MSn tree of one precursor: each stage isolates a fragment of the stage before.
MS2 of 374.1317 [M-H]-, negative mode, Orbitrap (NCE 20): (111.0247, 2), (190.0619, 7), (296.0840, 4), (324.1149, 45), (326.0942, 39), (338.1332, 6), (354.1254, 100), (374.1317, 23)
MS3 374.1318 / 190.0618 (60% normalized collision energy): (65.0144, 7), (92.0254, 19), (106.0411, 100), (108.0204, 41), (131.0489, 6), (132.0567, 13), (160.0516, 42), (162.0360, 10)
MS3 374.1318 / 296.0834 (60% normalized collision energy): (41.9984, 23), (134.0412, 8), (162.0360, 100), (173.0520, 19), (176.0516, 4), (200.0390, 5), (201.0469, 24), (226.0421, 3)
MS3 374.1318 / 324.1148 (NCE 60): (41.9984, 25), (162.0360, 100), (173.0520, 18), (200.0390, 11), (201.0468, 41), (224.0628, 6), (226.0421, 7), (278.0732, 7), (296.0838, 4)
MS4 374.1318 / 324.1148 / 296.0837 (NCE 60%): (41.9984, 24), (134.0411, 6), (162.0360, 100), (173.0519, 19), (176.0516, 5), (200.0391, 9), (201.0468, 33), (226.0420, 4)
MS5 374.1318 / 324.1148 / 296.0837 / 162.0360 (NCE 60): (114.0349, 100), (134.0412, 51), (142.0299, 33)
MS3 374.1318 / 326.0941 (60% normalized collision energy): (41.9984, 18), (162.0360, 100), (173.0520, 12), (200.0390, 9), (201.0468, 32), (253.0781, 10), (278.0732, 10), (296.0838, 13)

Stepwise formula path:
C19H18F2N3O3-, minus C10H10F2O gives C9H8N3O2-
C19H18F2N3O3-, minus CH3FO gives C18H15FN3O2-, minus C2H4 gives C16H11FN3O2-, minus C7H6N2O gives C9H5FNO-
C19H18F2N3O3-, minus C2H5F gives C17H13FN3O3-
{"formula": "C19H19F2N3O3", "smiles": "O=C(NCc1nc2c(c(=O)[nH]1)COCC2)C1(c2c(F)cccc2F)CCC1"}
